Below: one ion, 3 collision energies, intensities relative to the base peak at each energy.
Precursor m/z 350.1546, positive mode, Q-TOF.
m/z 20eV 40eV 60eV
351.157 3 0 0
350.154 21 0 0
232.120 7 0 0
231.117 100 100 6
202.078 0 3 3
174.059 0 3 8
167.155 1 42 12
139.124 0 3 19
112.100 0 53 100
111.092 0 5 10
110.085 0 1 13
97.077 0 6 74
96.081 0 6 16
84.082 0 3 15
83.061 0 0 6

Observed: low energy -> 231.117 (C10H19N2O2S+) base peak; high energy -> 112.100 (C6H12N2+) base peak.
Ionized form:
[M+H]+
What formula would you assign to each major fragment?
231.117 C10H19N2O2S+, 167.155 C10H19N2+, 139.124 C8H15N2+, 112.100 C6H12N2+, 111.092 C6H11N2+, 110.085 C6H10N2+, 97.077 C5H9N2+, 96.081 C6H10N+
What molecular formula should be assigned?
C17H23N3O3S
Deduced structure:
CC(c1nc2ccccc2o1)N1CCN(C2CCS(=O)(=O)C2)CC1
Annotated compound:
3-{4-[1-(1,3-benzoxazol-2-yl)ethyl]piperazin-1-yl}-1lambda6-thiolane-1,1-dione
